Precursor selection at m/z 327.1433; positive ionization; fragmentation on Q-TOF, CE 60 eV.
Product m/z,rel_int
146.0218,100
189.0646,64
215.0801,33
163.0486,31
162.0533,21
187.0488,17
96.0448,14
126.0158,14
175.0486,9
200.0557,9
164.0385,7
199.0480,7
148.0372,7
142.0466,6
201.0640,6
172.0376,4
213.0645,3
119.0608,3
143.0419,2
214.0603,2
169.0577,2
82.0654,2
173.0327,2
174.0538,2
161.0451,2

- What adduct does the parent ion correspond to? [M+H]+
- Formula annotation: C15H17F3N4O
- Assigned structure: c1cc(C(F)(F)F)cnc1N1CCN(Cc2cc(C)no2)CC1
